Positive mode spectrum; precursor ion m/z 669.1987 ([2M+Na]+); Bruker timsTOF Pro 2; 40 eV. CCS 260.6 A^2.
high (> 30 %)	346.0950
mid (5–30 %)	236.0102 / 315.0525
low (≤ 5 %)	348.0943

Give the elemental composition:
C13H17N5O3S
Any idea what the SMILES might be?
CNC(=O)c1cccnc1NS(=O)(=O)c1cn(C(C)C)cn1
What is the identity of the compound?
N-methyl-2-[1-(propan-2-yl)-1H-imidazole-4-sulfonamido]pyridine-3-carboxamide
